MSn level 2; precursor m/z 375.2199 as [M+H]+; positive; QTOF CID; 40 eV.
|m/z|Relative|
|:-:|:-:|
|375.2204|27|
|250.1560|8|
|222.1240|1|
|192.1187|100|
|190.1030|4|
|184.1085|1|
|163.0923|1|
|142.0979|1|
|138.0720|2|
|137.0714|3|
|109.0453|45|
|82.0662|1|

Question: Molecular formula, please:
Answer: C20H27FN4O2
Question: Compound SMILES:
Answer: CC(=O)N1CCC2C(C1)NC(=O)N2C1CCN(Cc2cccc(F)c2)CC1
